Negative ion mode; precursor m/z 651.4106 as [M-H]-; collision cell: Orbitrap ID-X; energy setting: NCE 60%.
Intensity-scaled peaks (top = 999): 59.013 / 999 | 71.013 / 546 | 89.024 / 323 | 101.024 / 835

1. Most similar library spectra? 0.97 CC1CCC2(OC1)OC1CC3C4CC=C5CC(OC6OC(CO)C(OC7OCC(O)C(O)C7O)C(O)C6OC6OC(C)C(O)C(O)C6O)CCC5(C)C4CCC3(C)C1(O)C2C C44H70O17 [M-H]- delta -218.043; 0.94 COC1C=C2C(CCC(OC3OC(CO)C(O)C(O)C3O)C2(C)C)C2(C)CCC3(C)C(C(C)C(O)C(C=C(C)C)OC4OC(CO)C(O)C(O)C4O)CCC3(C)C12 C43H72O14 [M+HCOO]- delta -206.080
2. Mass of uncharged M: 652.4186
3. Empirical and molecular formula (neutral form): C36H60O10
4. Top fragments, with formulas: 101.024 C4H5O3-, 89.024 C3H5O3-, 71.013 C3H3O2-, 59.013 C2H3O2-
5. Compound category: Lipids and lipid-like molecules > Prenol lipids > Terpene glycosides
6. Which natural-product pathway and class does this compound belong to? Terpenoids / Triterpenoids / Hopane and Moretane triterpenoids
7. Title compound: Fumihopaside A
8. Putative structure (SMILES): CC(O)(C(=O)O)C1CCC2(C)C1CCC1(C)C2CCC2C3(C)CCC(O)C(C)(COC4OC(CO)C(O)C(O)C4O)C3CCC21C
9. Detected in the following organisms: Aspergillus fumigatus
